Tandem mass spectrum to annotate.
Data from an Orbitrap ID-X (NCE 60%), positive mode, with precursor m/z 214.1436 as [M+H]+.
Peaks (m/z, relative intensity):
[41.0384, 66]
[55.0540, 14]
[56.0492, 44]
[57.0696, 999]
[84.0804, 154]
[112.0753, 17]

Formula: C11H19NO3
Groups: carboxylic acid; amide; piperidine
Smiles: CC(C)(C)C(=O)N1CCCC(C(=O)O)C1
